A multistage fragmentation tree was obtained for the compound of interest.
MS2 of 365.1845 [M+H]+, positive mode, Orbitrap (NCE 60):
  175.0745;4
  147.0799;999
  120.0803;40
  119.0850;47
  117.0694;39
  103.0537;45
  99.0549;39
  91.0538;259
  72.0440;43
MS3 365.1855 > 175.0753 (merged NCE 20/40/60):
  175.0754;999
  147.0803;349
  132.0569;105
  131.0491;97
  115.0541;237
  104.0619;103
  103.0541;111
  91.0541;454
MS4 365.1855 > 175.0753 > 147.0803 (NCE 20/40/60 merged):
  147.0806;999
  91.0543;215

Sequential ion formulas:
C22H25N2O3+ -(C11H14N2O)-> C11H11O2+ -(CO)-> C10H11O+
1. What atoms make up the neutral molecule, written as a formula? C22H24N2O3
2. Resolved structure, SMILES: COc1ccc2c(c1)C(C(=O)N1CCNC(=O)C1c1ccccc1C)CC2
3. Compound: 4-(6-methoxy-2,3-dihydro-1H-indene-1-carbonyl)-3-(2-methylphenyl)piperazin-2-one
